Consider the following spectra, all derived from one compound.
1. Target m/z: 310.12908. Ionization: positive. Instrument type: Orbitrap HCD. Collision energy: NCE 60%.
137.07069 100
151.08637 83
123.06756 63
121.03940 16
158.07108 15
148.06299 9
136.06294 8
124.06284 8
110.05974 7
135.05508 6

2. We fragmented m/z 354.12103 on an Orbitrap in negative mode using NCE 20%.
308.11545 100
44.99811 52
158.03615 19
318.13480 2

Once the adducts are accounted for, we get 309.1218 from 310.12908 as [M+H]+; 309.1228 from 354.12103 as [M+HCOO]-.
Formula:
C16H15N5O2
Which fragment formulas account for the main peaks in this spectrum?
from the [M+H]+ precursor, 158.07108 C9H8N3+, 151.08637 C8H11N2O+, 148.06299 C8H8N2O+, 137.07069 C7H9N2O+, 121.03940 C6H5N2O+
Output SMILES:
c1cnc(OC)cc1N1CCN(c2ccc(C#N)cn2)CC1=O
